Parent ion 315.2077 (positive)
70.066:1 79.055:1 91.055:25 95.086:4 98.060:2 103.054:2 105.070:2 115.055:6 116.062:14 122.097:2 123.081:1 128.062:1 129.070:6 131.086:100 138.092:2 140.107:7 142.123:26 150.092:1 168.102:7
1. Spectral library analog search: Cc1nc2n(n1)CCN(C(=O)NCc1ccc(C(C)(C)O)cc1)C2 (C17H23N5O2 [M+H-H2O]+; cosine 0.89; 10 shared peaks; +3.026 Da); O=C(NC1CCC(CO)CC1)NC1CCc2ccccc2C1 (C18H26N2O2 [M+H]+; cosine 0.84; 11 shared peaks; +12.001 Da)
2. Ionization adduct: [M+H]+
3. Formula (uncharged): C19H26N2O2
4. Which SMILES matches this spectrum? O=C(NCc1ccc(C2CC2)cc1)N1CCC(C2CCOC2)C1
5. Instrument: Bruker timsTOF Pro 2
6. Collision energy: 40 eV
7. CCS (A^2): 184.2
